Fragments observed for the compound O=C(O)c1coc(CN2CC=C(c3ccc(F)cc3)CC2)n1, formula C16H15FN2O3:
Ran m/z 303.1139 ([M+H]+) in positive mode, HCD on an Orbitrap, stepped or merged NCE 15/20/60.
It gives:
# Dominant, > 30 %
155.0449 [C6H7N2O3+]
# Intermediate, 5–30 %
42.0338 [C2H4N+] / 190.1026 [C12H13FN+] / 303.1141 [C16H16FN2O3+]
# Minor, ≤ 5 %
108.0112 / 126.0184 [C5H4NO3+] / 146.0525 [C10H7F+] / 161.0760 [C11H10F+]
